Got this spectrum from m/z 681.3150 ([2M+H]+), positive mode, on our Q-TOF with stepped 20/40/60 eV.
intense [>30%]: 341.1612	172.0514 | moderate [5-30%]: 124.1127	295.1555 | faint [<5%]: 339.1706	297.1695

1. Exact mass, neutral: 340.1535
2. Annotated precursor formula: C36H41N8O6+
3. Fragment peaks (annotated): 341.1612 C18H21N4O3+; 172.0514 C9H6N3O+; 124.1127 C8H14N+
4. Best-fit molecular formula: C18H20N4O3
5. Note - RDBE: 11
6. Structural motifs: carboxylic acid, amide, benzene ring, pyrrolidine
7. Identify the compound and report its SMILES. O=C(O)C1CC2CCCCC2N1C(=O)c1ccc(-n2cncn2)cc1
